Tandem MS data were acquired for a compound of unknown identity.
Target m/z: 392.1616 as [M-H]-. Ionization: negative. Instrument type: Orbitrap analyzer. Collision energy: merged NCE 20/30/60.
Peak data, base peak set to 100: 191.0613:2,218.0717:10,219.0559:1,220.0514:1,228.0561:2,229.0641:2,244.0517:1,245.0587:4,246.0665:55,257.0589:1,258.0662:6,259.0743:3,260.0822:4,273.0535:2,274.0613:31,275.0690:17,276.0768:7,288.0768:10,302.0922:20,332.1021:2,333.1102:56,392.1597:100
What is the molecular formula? C22H23N3O4. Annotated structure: C#Cc1cccc(Nc2ncnc3cc(OCCOC)c(OCCOC)cc23)c1. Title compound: Erlotinib.
